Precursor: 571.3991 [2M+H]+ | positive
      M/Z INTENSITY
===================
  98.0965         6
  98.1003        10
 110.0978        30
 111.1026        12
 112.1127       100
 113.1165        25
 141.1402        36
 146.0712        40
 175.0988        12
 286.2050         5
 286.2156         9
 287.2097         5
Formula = C16H23N5
Fragments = 175.0988 C9H11N4+; 146.0712 C8H8N3+; 141.1402 C8H17N2+; 112.1127 C7H14N+; 110.0978 C7H12N+
Rdbe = 8
Smiles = CC1CCNCCC1NCc1nncn1-c1ccccc1
Instrument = Bruker timsTOF Pro 2
Collision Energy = 60 eV
Ccs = 242.8
